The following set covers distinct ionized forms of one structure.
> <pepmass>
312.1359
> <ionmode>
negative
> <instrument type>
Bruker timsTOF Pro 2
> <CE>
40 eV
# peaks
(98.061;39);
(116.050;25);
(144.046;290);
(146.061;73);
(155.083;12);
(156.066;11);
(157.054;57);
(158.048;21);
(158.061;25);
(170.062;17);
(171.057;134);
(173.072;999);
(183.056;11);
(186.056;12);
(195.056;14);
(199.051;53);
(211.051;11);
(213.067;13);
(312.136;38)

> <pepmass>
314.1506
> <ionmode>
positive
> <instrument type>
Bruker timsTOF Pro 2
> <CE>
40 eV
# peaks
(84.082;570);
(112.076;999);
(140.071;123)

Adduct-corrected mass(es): 313.1432 from 312.1359 as [M-H]-; 313.1433 from 314.1506 as [M+H]+.
FORMULA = C17H19N3O3
FRAGMENTS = from the [M-H]- precursor, 173.072 C10H9N2O-; 171.057 C10H7N2O-; 157.054 C10H7NO-; 146.061 C9H8NO-; 144.046 C9H6NO-
SMILES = O=C(CN1CCCCC1=O)NCc1cc(=O)[nH]c2ccccc12
